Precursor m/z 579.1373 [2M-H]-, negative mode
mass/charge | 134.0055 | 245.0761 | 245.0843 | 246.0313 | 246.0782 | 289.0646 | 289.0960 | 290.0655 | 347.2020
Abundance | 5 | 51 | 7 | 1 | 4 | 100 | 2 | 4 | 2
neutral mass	290.0725
formula	C14H14N2O3S
smiles	O=C(O)C1CCCN(C(=O)c2cnc3ccsc3c2)C1
instrument	Bruker timsTOF Pro 2
collision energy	40 eV
ccs	226.5
